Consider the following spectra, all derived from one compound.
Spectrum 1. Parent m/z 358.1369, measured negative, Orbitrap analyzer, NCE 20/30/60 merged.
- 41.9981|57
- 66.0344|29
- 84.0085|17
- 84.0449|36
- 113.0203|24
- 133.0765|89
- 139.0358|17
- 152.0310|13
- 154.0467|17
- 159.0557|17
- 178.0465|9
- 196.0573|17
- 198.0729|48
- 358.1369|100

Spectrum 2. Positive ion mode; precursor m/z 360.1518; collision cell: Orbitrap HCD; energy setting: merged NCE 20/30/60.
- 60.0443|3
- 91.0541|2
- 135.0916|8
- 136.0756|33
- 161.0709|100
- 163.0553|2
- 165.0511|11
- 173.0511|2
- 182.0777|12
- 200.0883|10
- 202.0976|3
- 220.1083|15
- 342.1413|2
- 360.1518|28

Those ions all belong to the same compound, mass 359.1442 from 358.1369 as [M-H]-, 359.1445 from 360.1518 as [M+H]+.
- Give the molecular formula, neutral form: C19H19F2N3O2
- Major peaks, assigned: from the [M-H]- precursor, 133.0765 C8H9N2-, 113.0203 C6H3F2-, 84.0449 C4H6NO-, 66.0344 C4H4N-, 41.9981 CNO-
- Proposed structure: O=C(Nc1ccc2c(n1)CCC2)N1CC(O)CC1c1ccc(F)c(F)c1
